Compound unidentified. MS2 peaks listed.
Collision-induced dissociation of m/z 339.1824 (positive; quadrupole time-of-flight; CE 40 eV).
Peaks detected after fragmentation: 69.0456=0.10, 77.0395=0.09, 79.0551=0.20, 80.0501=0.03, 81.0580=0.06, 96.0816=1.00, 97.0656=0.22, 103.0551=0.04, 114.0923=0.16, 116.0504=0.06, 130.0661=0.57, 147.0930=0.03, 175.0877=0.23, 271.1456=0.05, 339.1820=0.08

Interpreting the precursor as [M+H]+ gives M = 339.1824 - 1.0073, i.e. 338.1751 Da.
10 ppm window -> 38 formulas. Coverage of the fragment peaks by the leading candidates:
C16H23FN4O3 -0.9 ppm, 98%
C19H22N4O2 +2.5 ppm, 100%
C12H19FN10O +7.1 ppm, 100%
Parsimony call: C19H22N4O2 (+2.5 ppm, RDBE 11) beats C12H19FN10O, which covers the fragments equally but needs more heteroatom kinds.
Candidate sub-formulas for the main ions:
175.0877 C10H11N2O+, loss of C9H12N2O
130.0661 C9H8N+, loss of C10H15N3O2
97.0656 C6H9O+, loss of C13H14N4O
96.0816 C6H10N+, loss of C13H13N3O2
79.0551 C6H7+, loss of C13H16N4O2
What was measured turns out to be N#Cc1ccc(CCC(=O)NC2CC(Cn3ccnc3)CC2O)cc1, i.e. C19H22N4O2.
